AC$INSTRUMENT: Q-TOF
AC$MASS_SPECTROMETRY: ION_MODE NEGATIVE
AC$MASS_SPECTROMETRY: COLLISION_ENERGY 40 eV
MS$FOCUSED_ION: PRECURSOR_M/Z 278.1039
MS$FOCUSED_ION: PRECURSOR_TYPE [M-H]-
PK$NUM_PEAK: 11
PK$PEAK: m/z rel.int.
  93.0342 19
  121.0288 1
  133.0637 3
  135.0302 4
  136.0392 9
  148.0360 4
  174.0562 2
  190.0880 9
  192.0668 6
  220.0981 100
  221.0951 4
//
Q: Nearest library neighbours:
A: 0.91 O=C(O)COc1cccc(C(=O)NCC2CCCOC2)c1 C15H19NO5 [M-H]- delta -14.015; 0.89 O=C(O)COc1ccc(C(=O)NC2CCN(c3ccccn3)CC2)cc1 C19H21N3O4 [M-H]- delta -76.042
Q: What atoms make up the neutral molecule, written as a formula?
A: C14H17NO5
Q: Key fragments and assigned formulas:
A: 220.0981 C12H14NO3-; 190.0880 C11H12NO2-; 93.0342 C6H5O-
Q: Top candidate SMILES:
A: CC1(NC(=O)c2cccc(OCC(=O)O)c2)CCOC1
Q: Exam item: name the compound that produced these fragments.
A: 2-{3-[(3-methyloxolan-3-yl)carbamoyl]phenoxy}acetic acid
